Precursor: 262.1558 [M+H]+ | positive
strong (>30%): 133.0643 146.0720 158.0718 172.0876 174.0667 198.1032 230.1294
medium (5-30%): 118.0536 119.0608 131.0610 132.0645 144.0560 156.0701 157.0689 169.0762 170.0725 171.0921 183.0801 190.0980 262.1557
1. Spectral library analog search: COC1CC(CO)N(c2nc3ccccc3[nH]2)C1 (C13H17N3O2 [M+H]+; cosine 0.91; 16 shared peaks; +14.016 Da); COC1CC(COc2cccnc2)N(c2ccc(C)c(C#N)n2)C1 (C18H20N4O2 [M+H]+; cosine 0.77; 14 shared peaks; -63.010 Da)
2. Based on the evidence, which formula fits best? C14H19N3O2
3. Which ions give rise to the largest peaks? 230.1294 C13H16N3O+; 198.1032 C12H12N3+; 172.0876 C10H10N3+; 158.0718 C9H8N3+; 146.0720 C8H8N3+
4. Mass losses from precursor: CH4O (methanol) to 230.1294
5. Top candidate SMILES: C(OC)C1CC(OC)CN1c1nc2ccccc2[nH]1
6. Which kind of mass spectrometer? Bruker timsTOF Pro 2
7. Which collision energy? 40 eV
8. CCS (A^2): 159.1
